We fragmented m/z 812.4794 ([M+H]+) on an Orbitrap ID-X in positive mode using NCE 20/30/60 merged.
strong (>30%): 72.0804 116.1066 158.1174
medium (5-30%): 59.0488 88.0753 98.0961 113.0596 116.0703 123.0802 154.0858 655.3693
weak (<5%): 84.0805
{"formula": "C43H65N5O10", "rdbe": "14", "class": "Organooxygen compounds / Carbohydrates and carbohydrate conjugates", "groups": "lactone, ketone, alcohol, methoxy, tertiary amine, carbamate, pyridine", "name": "Telithromycin", "smiles": "CCC1OC(=O)C(C)C(=O)C(C)C(OC2OC(C)CC(N(C)C)C2O)C(C)(OC)CC(C)C(=O)C(C)C2N(CCCCn3cnc(-c4cccnc4)c3)C(=O)OC12C"}
